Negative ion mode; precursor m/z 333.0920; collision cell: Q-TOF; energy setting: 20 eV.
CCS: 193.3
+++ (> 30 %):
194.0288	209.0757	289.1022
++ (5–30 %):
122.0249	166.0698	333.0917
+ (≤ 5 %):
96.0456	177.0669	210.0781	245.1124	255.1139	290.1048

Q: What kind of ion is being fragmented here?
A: [M-H]-
Q: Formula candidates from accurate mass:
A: C16H18N2O4S (+1.6 ppm), C9H13ClF2N10 (+3.4 ppm), C12H18N2O9 (-5.8 ppm); 87 CHNOPSFCl formulas within 10 ppm
Q: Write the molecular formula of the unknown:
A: C16H18N2O4S
Q: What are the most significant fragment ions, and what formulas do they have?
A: 289.1022 C15H17N2O2S-, 245.1124 C14H17N2S-, 209.0757 C10H13N2OS-, 166.0698 C9H12NS-, 122.0249 C6H4NO2-
Q: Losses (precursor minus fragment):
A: CO2 (carbon dioxide) to 289.1022
Q: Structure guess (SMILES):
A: Cc1nc(C2CCCC2)sc1C(=O)NCc1ccc(C(=O)O)o1
